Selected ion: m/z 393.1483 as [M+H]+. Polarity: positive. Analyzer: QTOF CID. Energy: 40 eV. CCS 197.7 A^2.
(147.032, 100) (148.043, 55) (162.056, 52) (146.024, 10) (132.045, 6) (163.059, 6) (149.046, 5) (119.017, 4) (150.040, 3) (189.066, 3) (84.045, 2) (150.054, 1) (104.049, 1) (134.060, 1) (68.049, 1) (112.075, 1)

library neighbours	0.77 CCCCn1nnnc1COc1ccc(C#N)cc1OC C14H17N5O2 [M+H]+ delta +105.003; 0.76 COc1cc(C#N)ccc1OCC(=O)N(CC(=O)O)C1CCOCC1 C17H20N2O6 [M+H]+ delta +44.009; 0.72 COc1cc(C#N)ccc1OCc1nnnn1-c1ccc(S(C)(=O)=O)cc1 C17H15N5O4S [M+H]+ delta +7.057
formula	C19H24N2O5S
fragments	162.056 C9H8NO2+, 148.043 C5H10NO2S+, 147.032 C8H5NO2+, 146.024 C8H4NO2+, 132.045 C8H6NO+
smiles	COc1cc(C#N)ccc1OCC(=O)N(C1CCCC1)C1CCS(=O)(=O)C1
name	2-(4-cyano-2-methoxyphenoxy)-N-cyclopentyl-N-(1,1-dioxo-1lambda6-thiolan-3-yl)acetamide
